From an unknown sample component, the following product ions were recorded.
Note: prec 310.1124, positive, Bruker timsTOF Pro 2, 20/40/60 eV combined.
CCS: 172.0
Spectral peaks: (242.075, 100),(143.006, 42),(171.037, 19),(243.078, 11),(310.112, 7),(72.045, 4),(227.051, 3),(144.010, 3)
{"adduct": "[M+H]+", "formula": "C15H17ClFN3O", "smiles": "CC(C)(C(=O)NCCn1ccnc1)c1ccc(Cl)cc1F"}
